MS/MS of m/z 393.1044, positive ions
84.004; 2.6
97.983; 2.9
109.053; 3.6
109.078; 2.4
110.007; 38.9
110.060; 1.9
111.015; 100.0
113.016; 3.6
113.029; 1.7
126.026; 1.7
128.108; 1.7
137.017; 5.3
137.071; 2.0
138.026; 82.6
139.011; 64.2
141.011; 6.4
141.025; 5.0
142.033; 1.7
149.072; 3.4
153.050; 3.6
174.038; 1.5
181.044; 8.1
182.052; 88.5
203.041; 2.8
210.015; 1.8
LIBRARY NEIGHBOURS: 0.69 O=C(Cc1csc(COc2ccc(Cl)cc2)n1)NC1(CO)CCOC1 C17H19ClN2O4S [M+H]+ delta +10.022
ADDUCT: [M+H]+
FORMULA: C19H21ClN2O3S
FRAGMENTS: 181.044 C8H9N2OS+; 137.017 C6H5N2S+; 113.016 C4H5N2S+; 111.015 C5H5NS+; 110.007 C5H4NS+
SMILES: O=C(Cc1csc(COc2ccc(Cl)cc2)n1)N1CCOCC1C1CC1
INSTRUMENT: Bruker timsTOF Pro 2
COLLISION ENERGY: 60 eV
CCS: 195.2
